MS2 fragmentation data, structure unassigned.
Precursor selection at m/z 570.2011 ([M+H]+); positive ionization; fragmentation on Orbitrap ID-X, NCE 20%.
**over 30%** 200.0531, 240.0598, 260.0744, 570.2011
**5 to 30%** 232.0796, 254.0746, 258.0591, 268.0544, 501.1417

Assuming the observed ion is [M+H]+, M is 570.2011 - 1.0073 = 569.1938 Da.
Mass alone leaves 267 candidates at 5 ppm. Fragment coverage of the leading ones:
C30H36ClN3O2S2 +0.1 ppm, 100%
C22H38Cl2N5O6P +0.3 ppm, 100%
C29H36N3O3PS2 +0.4 ppm, 100%
C31H31N5O2S2 +3.3 ppm, 100%
Coverage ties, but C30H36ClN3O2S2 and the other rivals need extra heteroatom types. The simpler C31H31N5O2S2 is right (+3.3 ppm; RDBE 19).
Major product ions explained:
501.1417 C27H25N4O2S2+, loss of C4H7N
260.0744 C14H14NO2S+, loss of C17H18N4S
254.0746 C14H12N3S+, loss of C17H20N2O2S
240.0598 C13H10N3S+, loss of C18H22N2O2S
200.0531 C12H10NS+, loss of C19H22N4O2S
Candidate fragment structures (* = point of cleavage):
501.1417 *Cc1cnc2sc(-c3ccccc3NC(=O)c3nc(-c4ccccc4)sc3CCCOC)nc2c1
260.0744 *C(=O)c1nc(-c2ccccc2)sc1CCCOC
240.0598 *Cc1cnc2sc(-c3ccccc3N*)nc2c1
200.0531 *CCCc1sc(-c2ccccc2)nc1*
Spectrum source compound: COCCCc1sc(-c2ccccc2)nc1C(=O)Nc1ccccc1-c1nc2cc(CN3CCCC3)cnc2s1, C31H31N5O2S2.
Structural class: Anilides
